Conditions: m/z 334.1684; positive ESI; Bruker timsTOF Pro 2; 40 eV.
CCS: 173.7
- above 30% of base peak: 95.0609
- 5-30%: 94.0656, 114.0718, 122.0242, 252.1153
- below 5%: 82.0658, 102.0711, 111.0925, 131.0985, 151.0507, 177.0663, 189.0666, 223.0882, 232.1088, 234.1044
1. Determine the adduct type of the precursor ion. [M+H]+
2. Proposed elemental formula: C16H20FN5O2
3. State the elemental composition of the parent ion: C16H21FN5O2+
4. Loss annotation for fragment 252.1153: C4H6N2
5. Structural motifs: amide, tertiary amine, pyridine, pyrrolidine, imidazole
6. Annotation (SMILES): Cn1ccnc1CN1CC(F)CC1CNC(=O)c1cccnc1O
